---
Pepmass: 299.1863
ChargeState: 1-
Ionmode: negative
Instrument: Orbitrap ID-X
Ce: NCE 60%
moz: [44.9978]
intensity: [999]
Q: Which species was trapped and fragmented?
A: [M+HCOO]-
Q: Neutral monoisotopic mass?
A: 254.1882
Q: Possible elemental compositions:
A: C15H26O3 (-0.4 ppm)
Q: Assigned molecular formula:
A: C15H26O3
